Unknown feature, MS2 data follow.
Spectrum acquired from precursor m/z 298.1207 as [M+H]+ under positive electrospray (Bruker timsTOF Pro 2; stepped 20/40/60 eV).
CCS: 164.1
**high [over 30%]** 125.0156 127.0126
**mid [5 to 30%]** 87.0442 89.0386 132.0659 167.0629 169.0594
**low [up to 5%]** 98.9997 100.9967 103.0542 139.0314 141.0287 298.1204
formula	C15H20ClNO3
name	N-[1-(2-chlorophenyl)-2-methylpropyl]-1,4-dioxane-2-carboxamide
smiles	CC(C)C(NC(=O)C1COCCO1)c1ccccc1Cl
